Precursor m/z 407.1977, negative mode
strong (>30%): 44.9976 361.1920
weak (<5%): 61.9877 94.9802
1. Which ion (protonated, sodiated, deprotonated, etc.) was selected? [M+HCOO]-
2. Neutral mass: 362.1994
3. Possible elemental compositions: C23H26N2O2 (+0.2 ppm), C15H28ClFN6O (-0.6 ppm), C16H26N8S (-1.7 ppm), C15H30N4O4S (+2.0 ppm), C20H27FN2O3 (-3.0 ppm); 23 CHNOPSFCl formulas within 5 ppm
4. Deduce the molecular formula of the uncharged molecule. C23H26N2O2
5. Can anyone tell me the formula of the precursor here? C24H27N2O4-
6. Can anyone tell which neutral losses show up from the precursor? CH2O2 (formic acid from the adduct) to 361.1920
7. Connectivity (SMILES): O=C(Nc1ccc2c(c1)CCC(=O)N2Cc1ccccc1)C1CCCCC1
8. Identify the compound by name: N-(1-benzyl-2-oxo-1,2,3,4-tetrahydroquinolin-6-yl)cyclohexanecarboxamide
9. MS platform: Orbitrap ID-X
10. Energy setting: NCE 20%
